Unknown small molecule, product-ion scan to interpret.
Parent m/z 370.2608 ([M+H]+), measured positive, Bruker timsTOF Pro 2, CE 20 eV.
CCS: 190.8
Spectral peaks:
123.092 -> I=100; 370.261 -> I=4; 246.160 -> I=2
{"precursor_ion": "C21H32N5O+", "formula": "C21H31N5O", "smiles": "Cc1nn(C)c(C)c1CNCc1cccc(CN2CCCC(C(N)=O)C2)c1", "name": "1-{[3-({[(1,3,5-trimethyl-1H-pyrazol-4-yl)methyl]amino}methyl)phenyl]methyl}piperidine-3-carboxamide"}
